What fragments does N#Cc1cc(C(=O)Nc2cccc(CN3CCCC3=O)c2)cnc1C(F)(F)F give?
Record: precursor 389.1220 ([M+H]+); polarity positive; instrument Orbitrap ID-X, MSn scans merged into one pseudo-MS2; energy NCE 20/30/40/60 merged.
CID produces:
- Medium: 95.049 98.060 189.027
- Strong: 79.054 199.011 304.069 322.080 389.122
